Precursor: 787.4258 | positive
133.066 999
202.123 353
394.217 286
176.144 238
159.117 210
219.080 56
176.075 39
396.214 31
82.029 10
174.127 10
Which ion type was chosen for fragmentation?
[2M+H]+
Exact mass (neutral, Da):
393.2086
Write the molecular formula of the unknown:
C20H31N3O3S
Q: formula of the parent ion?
C40H63N6O6S2+
Which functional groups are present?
sulfonamide; urea; benzene ring; piperidine; pyrrolidine
Please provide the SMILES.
C1CN(S(C)(=O)=O)CCC1CNC(=O)N1CCC(c2ccc(C)cc2C)C1
Instrument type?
Bruker timsTOF Pro 2
CE:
60 eV
Collision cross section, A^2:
283.1
